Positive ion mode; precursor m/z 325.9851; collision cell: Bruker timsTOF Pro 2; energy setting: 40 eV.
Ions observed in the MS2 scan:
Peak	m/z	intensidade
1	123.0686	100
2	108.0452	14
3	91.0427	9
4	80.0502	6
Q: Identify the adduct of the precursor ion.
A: [M+H]+
Q: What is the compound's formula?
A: C13H12BrNO2S
Q: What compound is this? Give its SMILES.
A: COc1cccc(CS(=O)c2cccc(Br)c2)n1
